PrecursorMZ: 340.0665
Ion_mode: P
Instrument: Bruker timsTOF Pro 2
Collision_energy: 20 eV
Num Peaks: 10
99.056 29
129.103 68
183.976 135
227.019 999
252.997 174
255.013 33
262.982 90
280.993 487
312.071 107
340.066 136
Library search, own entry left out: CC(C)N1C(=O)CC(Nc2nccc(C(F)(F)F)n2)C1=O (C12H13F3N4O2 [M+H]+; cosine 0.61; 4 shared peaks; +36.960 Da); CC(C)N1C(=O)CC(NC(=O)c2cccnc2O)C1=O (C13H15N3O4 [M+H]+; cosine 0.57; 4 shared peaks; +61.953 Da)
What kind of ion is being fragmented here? [M+H]+
Which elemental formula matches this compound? C14H18BrN3O2
Q: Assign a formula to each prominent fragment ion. 312.071 C13H19BrN3O+, 280.993 C11H10BrN2O2+, 262.982 C11H8BrN2O+, 255.013 C10H12BrN2O+, 252.997 C10H10BrN2O+, 227.019 C9H12BrN2+, 183.976 C7H7BrN+, 129.103 C6H13N2O+
SMILES: CC(C)NC(=O)N1CCNC(=O)C1c1ccccc1Br
Compound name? 2-(2-bromophenyl)-3-oxo-N-(propan-2-yl)piperazine-1-carboxamide
